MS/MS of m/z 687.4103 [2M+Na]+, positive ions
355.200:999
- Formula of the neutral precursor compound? C19H28N2O3
- Annotate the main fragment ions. 355.200 C19H28N2NaO3+
- MS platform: Bruker timsTOF Pro 2
- CE: 40 eV
- Collision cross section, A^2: 264.8
